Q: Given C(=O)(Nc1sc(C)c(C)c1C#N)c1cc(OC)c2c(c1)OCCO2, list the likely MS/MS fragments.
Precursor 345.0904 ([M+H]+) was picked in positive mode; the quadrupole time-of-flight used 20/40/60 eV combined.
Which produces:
minor: [81.0339 / 94.0055 / 95.0529 / 151.0331]
intermediate: [107.0131 / 109.0289 / 137.0238 / 165.0552 / 167.0709 / 345.0908]
dominant: [193.0502]
